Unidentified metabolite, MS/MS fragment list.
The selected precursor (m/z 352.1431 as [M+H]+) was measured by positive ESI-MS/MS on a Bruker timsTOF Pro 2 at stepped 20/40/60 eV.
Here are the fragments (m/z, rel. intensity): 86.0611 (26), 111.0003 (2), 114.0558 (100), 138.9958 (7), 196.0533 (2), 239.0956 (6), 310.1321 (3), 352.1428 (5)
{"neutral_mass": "351.1350", "precursor_ion": "C17H23ClN3O3+", "fragments": "138.9958 C7H4ClO+; 114.0558 C5H8NO2+; 86.0611 C4H8NO+", "formula": "C17H22ClN3O3", "rdbe": "8", "groups": "amide, benzene ring, aryl chloride", "smiles": "CC(=O)N(C)CC(=O)N1CCCN(C(=O)c2ccc(Cl)cc2)CC1", "name": "N-{2-[4-(4-chlorobenzoyl)-1,4-diazepan-1-yl]-2-oxoethyl}-N-methylacetamide"}
